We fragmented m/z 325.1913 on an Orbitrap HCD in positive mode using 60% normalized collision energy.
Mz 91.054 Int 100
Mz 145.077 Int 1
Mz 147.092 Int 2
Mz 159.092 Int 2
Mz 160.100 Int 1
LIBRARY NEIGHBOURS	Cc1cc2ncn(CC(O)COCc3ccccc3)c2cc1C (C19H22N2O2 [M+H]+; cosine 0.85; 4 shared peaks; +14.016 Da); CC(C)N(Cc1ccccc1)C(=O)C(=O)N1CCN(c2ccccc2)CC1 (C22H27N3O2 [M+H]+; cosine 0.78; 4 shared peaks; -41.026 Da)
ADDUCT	[M+H]+
CANDIDATE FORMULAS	C20H24N2O2 (+0.8 ppm), C17H28ClF3 (+2.7 ppm), C17H25FN2O3 (-2.8 ppm); 15 CHNOPSFCl formulas within 5 ppm
FORMULA	C20H24N2O2
PRECURSOR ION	C20H25N2O2+
RDBE	10
SMILES	CN(Cc1ccccc1)C(=O)CCC(=O)N(C)Cc1ccccc1
NAME	N,N'-dibenzyl-N,N'-dimethylbutanediamide
